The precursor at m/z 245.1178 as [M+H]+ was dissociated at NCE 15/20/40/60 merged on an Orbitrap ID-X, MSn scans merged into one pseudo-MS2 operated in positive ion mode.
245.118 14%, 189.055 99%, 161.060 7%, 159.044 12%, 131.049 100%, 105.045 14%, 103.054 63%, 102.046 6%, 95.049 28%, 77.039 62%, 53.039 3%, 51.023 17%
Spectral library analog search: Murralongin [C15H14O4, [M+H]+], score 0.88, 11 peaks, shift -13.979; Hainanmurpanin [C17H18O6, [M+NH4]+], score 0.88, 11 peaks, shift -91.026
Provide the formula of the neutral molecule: C15H16O3
Which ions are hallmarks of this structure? 77.039 = phenyl
Molecule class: Coumarins and derivatives
NPClassifier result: Shikimates and Phenylpropanoids > Coumarins
What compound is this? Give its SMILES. COc1ccc2ccc(=O)oc2c1CC=C(C)C
Best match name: Osthole
source_family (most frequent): Apiaceae
